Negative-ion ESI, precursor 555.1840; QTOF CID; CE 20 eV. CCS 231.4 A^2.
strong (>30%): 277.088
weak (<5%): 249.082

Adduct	[2M-H]-
Formula	C11H14N6OS
Precursor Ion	C22H27N12O2S2-
Fragments	277.088 C11H13N6OS-
Smiles	CC(C(=O)NCc1nc(-c2nn[nH]n2)cs1)C1CC1
Name	2-cyclopropyl-N-{[4-(2H-1,2,3,4-tetrazol-5-yl)-1,3-thiazol-2-yl]methyl}propanamide
